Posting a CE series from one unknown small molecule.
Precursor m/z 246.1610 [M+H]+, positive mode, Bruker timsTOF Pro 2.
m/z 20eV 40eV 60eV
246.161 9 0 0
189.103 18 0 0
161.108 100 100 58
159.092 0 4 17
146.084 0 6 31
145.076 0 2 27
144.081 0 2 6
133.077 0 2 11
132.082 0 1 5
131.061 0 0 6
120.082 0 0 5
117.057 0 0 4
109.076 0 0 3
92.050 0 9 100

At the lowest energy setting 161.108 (C10H13N2+) is the base peak; at the highest, 92.050 (C6H6N+) is.
Which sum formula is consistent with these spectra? C14H19N3O
Write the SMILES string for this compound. C1CCN(c2cccc(C)n2)C1C(=O)NC1CC1
